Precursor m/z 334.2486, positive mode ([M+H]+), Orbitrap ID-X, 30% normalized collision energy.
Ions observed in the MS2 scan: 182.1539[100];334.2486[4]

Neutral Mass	333.2416
Precursor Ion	C19H32N3O2+
Fragments	182.1539 C11H20NO+
Formula	C19H31N3O2
Rdbe	6
Groups	tertiary amine, piperidine
Smiles	N1(CC2CCOC2)CCC(COc2ccc(C(C)(C)C)nn2)CC1
